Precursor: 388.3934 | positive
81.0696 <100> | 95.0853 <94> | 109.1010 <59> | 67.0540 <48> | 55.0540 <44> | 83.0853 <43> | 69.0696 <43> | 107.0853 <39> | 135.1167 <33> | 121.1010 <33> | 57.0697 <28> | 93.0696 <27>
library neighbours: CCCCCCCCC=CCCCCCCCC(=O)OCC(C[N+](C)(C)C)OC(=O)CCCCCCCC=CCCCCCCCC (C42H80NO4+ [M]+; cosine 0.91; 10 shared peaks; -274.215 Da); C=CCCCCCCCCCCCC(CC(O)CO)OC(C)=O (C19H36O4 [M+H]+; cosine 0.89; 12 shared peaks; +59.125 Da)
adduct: [M+H]+
formula: C27H49N
fragments: 109.1010 C8H13+; 95.0853 C7H11+; 81.0696 C6H9+
smiles: CC(C)CCCC(C)C1CCC2C3CCC4CC(N)CCC4(C)C3CCC12C
instrument: Orbitrap ID-X
collision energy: 60% (normalized)
